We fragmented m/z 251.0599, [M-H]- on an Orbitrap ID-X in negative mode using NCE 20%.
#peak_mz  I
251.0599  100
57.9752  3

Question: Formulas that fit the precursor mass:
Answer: C12H13ClN2O2 (+2.5 ppm), C11H13N2O3P (+3.2 ppm), C10H12N4O2S (-3.7 ppm), C8H6F2N8 (-4.7 ppm); 11 CHNOPSFCl formulas within 5 ppm
Question: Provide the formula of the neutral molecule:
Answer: C10H12N4O2S
Question: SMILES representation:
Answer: O=c1[nH]c(=S)n(CC2CCCO2)c2nc[nH]c12
